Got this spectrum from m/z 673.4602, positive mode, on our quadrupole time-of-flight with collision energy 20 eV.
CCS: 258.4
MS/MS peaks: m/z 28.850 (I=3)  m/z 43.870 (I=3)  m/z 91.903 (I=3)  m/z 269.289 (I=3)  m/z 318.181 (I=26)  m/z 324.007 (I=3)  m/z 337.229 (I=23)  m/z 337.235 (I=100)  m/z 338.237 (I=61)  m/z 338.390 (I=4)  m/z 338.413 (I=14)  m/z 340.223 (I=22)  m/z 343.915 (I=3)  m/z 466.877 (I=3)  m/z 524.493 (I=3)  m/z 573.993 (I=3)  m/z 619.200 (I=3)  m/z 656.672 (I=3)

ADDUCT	[2M+H]+
FORMULA	C16H28N6O2
RDBE	6
